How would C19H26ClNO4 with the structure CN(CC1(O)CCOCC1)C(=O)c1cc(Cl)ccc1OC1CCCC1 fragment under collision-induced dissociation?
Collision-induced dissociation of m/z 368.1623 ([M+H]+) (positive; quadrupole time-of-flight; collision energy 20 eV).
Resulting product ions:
HIGH (over 30%) at m/z 282.0900,350.1523.
MID (5 to 30%) at m/z 128.1074,223.0527,368.1624,205.0419.
LOW (up to 5%) at m/z 97.0651,154.9895,300.1000.
Collision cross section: 187.6
